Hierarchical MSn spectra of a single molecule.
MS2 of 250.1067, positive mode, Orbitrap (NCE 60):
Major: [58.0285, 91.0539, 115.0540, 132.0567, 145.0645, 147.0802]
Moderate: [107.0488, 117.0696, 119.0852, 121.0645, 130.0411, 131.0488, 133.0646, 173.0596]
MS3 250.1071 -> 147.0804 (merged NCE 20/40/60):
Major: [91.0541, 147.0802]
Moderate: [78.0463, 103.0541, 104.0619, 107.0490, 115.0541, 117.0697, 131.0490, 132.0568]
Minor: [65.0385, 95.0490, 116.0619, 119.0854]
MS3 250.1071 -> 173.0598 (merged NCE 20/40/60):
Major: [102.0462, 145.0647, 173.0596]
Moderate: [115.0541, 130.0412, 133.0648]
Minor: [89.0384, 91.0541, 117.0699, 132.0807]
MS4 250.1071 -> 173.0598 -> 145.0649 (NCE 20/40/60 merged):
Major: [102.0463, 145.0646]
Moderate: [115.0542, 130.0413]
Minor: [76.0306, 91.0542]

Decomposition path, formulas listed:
C13H16NO4+ -(C3H5NO3)-> C10H11O+
C13H16NO4+ -(C2H7NO2)-> C11H9O2+ -(CO)-> C10H9O+
- Determine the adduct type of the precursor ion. [M+H]+
- State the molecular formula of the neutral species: C13H15NO4
- Write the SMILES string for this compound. c1cc(C2C(C(=O)O)CC(=O)N2C)ccc1OC
